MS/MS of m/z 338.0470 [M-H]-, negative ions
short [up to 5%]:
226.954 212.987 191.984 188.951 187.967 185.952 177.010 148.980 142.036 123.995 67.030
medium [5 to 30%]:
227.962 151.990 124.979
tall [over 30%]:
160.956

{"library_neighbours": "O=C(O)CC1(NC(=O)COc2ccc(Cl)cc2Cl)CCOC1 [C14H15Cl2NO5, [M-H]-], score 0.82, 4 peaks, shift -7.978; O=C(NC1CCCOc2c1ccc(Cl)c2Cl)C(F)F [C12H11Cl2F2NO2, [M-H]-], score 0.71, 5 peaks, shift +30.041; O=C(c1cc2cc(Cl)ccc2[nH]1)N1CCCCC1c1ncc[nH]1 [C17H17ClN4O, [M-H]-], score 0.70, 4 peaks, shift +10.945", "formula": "C15H15Cl2N3O2", "fragments": "227.962 C9H4Cl2NO2-; 187.967 C7H4Cl2NO-; 160.956 C6H3Cl2O-; 151.990 C7H3ClNO-; 124.979 C6H2ClO-; 67.030 C3H3N2-", "groups": "amide; benzene ring; imidazole; aryl chloride", "smiles": "O=C(Cn1ccnc1)NC1CCCOc2c1ccc(Cl)c2Cl", "instrument": "Bruker timsTOF Pro 2", "collision_energy": "60 eV", "ccs": "177.3"}
